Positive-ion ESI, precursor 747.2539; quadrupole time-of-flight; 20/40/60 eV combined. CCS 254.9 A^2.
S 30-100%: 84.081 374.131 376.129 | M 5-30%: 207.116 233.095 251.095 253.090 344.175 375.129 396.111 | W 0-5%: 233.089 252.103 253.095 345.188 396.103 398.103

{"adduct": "[2M+H]+", "neutral_mass": "373.1227", "fragments": "233.095 C9H17N2O3S+; 207.116 C8H19N2O2S+; 84.081 C5H10N+", "diagnostic_ions": "84.081 = tetrahydropyridinium (piperidine type)", "formula": "C16H24ClN3O3S", "groups": "sulfonamide; urea; benzene ring; piperidine; aryl chloride", "name": "N-[(2-chlorophenyl)methyl]-4-(N-ethylmethanesulfonamido)piperidine-1-carboxamide", "smiles": "CCN(C1CCN(C(=O)NCc2ccccc2Cl)CC1)S(C)(=O)=O"}
